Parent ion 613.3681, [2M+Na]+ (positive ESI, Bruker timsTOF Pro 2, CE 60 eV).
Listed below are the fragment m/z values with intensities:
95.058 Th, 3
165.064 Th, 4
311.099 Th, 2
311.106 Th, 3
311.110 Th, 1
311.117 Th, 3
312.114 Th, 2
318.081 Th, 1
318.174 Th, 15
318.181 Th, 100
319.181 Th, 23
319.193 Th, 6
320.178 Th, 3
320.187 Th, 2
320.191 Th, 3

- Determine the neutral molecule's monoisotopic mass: 295.1896
- Give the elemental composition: C15H25N3O3
- From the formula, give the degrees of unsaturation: 5
- Structure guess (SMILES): C(OCc1ccnn1C)C(=O)N1CCC(C)(OCC)CC1
